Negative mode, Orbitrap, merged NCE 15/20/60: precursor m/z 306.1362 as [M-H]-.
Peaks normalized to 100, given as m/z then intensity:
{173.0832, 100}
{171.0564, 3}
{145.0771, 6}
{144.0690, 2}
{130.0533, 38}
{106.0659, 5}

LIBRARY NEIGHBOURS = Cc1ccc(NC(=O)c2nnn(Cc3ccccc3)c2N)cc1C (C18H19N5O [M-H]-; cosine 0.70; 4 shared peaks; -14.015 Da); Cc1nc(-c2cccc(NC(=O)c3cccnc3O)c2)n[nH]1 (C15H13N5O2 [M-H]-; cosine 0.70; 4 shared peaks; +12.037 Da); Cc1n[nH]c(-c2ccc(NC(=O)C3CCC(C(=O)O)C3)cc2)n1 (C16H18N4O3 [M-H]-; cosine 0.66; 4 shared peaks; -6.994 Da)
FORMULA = C17H17N5O
PRECURSOR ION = C17H16N5O-
FRAGMENTS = 173.0832 C9H9N4-, 130.0533 C8H6N2-, 106.0659 C7H8N-
GROUPS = urea; benzene ring
NAME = DDX3-IN-1
SMILES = Cc1cn(-c2ccc(NC(=O)Nc3ccccc3C)cc2)nn1
